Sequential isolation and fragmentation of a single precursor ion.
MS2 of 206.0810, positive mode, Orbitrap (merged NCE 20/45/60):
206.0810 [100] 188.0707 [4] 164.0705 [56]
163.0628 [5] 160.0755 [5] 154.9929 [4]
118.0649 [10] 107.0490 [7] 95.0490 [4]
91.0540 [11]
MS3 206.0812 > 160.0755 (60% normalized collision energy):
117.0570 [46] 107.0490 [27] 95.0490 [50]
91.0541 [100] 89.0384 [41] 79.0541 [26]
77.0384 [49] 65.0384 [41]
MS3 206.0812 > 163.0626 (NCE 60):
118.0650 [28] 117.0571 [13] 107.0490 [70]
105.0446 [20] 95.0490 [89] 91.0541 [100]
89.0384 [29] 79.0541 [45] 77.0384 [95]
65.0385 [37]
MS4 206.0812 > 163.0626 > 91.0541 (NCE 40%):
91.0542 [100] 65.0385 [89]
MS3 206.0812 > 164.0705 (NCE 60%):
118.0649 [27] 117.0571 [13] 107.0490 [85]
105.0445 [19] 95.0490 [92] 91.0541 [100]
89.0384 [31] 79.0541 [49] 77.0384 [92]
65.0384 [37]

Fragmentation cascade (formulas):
C11H12NO3+ -(CH2O2)-> C10H10NO+
C11H12NO3+ -(C2H3O)-> C9H9NO2+ -(C2H2NO2)-> C7H7+
C11H12NO3+ -(C2H2O)-> C9H10NO2+
Adduct: [M+H]+
Formula: C11H11NO3
Smiles: CN1C(=O)CCc2cc(C(=O)O)ccc21
